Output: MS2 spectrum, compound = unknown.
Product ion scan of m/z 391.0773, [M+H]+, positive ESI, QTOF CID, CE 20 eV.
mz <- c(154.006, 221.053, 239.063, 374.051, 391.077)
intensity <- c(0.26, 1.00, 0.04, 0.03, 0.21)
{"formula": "C18H13ClF2N4O2", "smiles": "Cc1cc(C(=O)Nc2ccc(C(N)=O)c(Cl)c2)nn1-c1ccc(F)cc1F", "name": "N-(4-carbamoyl-3-chlorophenyl)-1-(2,4-difluorophenyl)-5-methyl-1H-pyrazole-3-carboxamide"}
